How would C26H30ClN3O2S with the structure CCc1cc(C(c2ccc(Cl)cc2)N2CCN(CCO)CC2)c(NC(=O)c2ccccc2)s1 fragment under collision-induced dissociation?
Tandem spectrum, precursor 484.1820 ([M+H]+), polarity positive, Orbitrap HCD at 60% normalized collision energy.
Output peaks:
{"x": [88.0753, 95.0488, 105.0331, 131.1175],
 "y": [3, 11, 100, 60],
 "ann": ["C4H10NO+", "C6H7O+", "C7H5O+", "C6H15N2O+"]}
